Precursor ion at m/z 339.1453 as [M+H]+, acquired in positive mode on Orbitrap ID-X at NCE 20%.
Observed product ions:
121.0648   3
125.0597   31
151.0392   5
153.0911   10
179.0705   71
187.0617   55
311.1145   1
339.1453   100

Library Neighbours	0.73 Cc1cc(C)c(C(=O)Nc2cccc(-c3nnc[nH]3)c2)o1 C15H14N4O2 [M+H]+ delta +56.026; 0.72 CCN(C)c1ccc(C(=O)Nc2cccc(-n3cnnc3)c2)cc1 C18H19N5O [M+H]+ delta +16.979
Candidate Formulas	C9H20FN8O3P (+0.1 ppm), C18H18N4O3 (+0.4 ppm), C15H27FO3S2 (-1.6 ppm), C13H18F4N4O2 (+4.2 ppm); 28 CHNOPSFCl formulas within 5 ppm
Formula	C18H18N4O3
Precursor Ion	C18H19N4O3+
Fragments	187.0617 C9H7N4O+; 179.0705 C10H11O3+; 153.0911 C9H13O2+; 151.0392 C8H7O3+; 125.0597 C7H9O2+
Smiles	CCOc1ccc(C(=O)Nc2cccc(-c3ncn[nH]3)c2)cc1OC
